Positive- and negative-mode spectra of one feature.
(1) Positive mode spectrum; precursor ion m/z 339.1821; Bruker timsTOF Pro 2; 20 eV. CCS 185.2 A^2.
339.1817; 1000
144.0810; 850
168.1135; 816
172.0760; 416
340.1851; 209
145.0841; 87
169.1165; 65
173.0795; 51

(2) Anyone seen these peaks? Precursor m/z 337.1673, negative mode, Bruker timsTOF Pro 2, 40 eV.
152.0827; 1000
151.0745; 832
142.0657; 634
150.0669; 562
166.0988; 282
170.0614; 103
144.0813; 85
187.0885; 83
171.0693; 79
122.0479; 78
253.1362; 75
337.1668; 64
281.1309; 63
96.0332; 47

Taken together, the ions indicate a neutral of 338.1748 from 339.1821 as [M+H]+, 338.1746 from 337.1673 as [M-H]-.
formula: C19H22N4O2
fragments: from the [M-H]- precursor, 170.0614 C11H8NO-; 166.0988 C8H12N3O-; 152.0827 C7H10N3O-; 150.0669 C7H8N3O-; 142.0657 C10H8N-
smiles: C1CC(c2nc(C)no2)CCN1C(=O)Cc1c[nH]c2cccc(C)c12
